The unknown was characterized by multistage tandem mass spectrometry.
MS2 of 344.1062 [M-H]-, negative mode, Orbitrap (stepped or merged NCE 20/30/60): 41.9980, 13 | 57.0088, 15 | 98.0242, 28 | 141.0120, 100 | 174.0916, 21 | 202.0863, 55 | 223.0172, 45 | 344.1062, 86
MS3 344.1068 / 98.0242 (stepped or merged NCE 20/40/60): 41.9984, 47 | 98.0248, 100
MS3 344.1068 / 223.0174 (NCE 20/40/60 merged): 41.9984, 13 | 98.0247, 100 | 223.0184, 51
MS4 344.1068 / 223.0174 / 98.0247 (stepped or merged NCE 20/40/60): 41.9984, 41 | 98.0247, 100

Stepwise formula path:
C17H18N3O3S-, minus C13H14N2OS gives C4H4NO2-
C17H18N3O3S-, minus C8H11N gives C9H7N2O3S-, minus C5H3NOS gives C4H4NO2-
{"formula": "C17H19N3O3S", "smiles": "Cc1cc(NC(=O)CCC(=O)NNC(=O)c2cccs2)ccc1C"}
